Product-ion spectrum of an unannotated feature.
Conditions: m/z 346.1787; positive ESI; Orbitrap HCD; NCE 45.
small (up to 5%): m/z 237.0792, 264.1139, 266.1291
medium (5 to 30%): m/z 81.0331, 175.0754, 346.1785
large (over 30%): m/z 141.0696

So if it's [M+H]+, the molecule itself is 346.1787 - 1.0073 = 345.1714 Da.
Considering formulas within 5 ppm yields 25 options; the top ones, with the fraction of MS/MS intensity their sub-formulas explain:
C16H20FN7O +0.3 ppm, 86%
C9H28N7O3PS +0.7 ppm, 91%
C18H24ClN5 -1.7 ppm, 82%
C23H23NO2 -4.2 ppm, 99%
C23H23NO2 is favoured by the fragmentation data (-4.2 ppm; RDBE 13).
Assign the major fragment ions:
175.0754 C11H11O2+, loss of C12H13N
141.0696 C11H9+, loss of C12H15NO2
ID: CN(Cc1cccc2ccccc12)C(=O)c1ccc2c(c1)CC(C)(C)O2  FORMULA: C23H23NO2
